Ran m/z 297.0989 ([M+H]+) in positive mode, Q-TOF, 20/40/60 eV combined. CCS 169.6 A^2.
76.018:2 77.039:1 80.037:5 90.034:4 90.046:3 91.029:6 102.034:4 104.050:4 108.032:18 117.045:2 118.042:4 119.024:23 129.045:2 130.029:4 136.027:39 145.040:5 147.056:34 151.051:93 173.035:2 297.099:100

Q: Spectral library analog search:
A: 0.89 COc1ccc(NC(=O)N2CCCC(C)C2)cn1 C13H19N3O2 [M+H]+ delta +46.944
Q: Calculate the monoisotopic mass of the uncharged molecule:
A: 296.0909
Q: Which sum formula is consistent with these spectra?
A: C15H12N4O3
Q: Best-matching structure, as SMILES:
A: COc1ccc(NC(=O)c2n[nH]c(=O)c3ccccc23)cn1
